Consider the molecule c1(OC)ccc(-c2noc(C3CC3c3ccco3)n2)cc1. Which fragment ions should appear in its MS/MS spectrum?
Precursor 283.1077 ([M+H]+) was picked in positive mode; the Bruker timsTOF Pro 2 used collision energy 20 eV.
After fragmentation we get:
30-100%:
283.108 / 135.044 / 215.082
5-30%:
107.049 / 265.099 / 255.113 / 79.054 / 188.093
0-5%:
250.073 / 149.071 / 95.013 / 281.093 / 134.061 / 122.060
CCS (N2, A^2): 163.1
